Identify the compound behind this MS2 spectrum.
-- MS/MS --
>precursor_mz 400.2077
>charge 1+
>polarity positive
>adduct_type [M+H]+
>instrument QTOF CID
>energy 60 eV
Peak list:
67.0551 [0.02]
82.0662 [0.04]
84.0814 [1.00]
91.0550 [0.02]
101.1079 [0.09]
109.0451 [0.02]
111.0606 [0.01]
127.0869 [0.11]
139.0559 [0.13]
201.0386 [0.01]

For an [M+H]+ ion, the uncharged species has mass 400.2077 - 1.0073 = 399.2004 Da.
Mass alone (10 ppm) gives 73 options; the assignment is C19H30FN3O3S, error +3.1 ppm, RDBE 6.
Consistent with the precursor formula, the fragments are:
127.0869 C6H11N2O+, loss of C13H20FNO2S
101.1079 C5H13N2+, loss of C14H18FNO3S
84.0814 C5H10N+, loss of C14H21FN2O3S; tetrahydropyridinium (piperidine type)
82.0662 C5H8N+, loss of C14H23FN2O3S
Suggested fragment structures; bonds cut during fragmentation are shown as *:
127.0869 *C(=O)NC1CCN(*)CC1
101.1079 *NC1CCN(*)CC1
82.0662 *C1CCN(*)CC1
Here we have 3-(1-tert-butylpiperidin-4-yl)-1-[1-(3-fluoro-4-methanesulfonylphenyl)ethyl]urea, C19H30FN3O3S, whose SMILES is CC(NC(=O)NC1CCN(C(C)(C)C)CC1)c1ccc(S(C)(=O)=O)c(F)c1.
